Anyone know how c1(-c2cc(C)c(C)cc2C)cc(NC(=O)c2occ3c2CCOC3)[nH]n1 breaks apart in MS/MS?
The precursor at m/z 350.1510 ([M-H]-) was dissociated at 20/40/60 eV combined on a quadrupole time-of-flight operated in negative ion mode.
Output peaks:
226.0989 100 C13H12N3O-
249.1157 4
250.1360 4 C16H16N3-
262.1239 3
264.1408 4
292.1460 11 C18H18N3O-
320.1399 6 C19H18N3O2-
350.1512 78 C20H20N3O3-
Ion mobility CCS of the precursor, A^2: 197.5
